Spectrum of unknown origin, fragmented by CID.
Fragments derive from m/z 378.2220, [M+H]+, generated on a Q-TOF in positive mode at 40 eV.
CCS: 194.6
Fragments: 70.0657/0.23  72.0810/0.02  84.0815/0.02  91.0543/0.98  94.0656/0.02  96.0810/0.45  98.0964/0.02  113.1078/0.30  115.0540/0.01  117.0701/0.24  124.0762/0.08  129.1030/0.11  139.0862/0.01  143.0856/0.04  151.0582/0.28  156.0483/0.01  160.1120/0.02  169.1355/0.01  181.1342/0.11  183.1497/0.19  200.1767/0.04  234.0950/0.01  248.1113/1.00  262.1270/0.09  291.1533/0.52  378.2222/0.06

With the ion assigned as [M+H]+, the free molecule has mass 378.2220 - 1.0073 = 377.2147.
The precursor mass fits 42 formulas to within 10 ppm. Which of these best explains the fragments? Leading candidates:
C20H31N3O2S +2.7 ppm, 99%
C12H27N9O5 +3.2 ppm, 93%
C13H28FN9OS +6.8 ppm, 98%
The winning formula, C20H31N3O2S, shows a +2.7 ppm deviation and RDBE 7.
Going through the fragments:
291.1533 C16H23N2OS+, loss of C4H9NO
248.1113 C14H18NOS+, loss of C6H14N2O
151.0582 C9H11S+, loss of C11H21N3O2
113.1078 C6H13N2+, loss of C14H19NO2S
96.0810 C6H10N+, loss of C14H22N2O2S
91.0543 C7H7+, loss of C13H25N3O2S; benzyl/tropylium
70.0657 C4H8N+, loss of C16H24N2O2S
Bond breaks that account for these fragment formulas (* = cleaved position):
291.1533 *CN1CCC(NC(=O)C(C)SCc2ccccc2)CC1
151.0582 *C(C)SCc1ccccc1
113.1078 *CN1CCC(N*)CC1
96.0810 *CN1CCC(*)CC1
ID: CC(C)NC(=O)CN1CCC(NC(=O)C(C)SCc2ccccc2)CC1  FORMULA: C20H31N3O2S
